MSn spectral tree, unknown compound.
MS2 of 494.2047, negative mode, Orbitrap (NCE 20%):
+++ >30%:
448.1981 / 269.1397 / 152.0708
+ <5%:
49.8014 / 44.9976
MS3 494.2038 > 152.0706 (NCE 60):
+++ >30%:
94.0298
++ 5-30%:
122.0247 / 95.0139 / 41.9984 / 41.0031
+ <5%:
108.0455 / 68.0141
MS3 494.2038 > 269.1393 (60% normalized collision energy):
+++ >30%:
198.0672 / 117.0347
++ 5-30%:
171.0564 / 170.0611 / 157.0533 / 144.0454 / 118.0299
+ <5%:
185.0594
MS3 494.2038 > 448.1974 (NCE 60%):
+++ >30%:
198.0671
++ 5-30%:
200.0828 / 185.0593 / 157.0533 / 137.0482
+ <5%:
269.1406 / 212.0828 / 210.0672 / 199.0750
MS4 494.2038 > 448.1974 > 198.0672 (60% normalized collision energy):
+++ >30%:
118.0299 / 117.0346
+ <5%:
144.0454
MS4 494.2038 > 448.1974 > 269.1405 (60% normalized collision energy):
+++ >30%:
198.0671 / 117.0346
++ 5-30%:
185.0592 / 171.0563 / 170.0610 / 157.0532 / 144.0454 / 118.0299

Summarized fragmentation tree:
C25H28N5O6- -(CH2O2)-> C24H26N5O4- -(C13H18N2O3)-> C11H8N3O-
C25H28N5O6- -(CH2O2)-> C24H26N5O4- -(C9H9NO3)-> C15H17N4O-
1. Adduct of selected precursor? [M+HCOO]-
2. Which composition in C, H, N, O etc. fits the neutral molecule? C24H27N5O4
3. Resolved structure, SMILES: COc1ccc(-c2ccc(N3CCN(C(=O)Nc4cc(OC)cc(OC)c4)CC3)nn2)cc1
